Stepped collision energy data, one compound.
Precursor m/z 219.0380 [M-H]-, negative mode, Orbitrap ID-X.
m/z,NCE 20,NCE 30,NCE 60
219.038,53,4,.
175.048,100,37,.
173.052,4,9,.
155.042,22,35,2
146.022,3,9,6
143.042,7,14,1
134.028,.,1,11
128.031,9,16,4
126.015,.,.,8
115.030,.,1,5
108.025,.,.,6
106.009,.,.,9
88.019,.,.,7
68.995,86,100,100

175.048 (C7H6F3N2-) dominates at low energy and 68.995 (CF3-) at high energy.
{"fragments": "175.048 C7H6F3N2-; 155.042 C7H5F2N2-; 143.042 C6H5F2N2-; 134.028 C7H3FN2-; 128.031 C6H4F2N-; 68.995 CF3-", "formula": "C8H7F3N2O2", "smiles": "O=C(O)CNc1ccc(C(F)(F)F)cn1"}
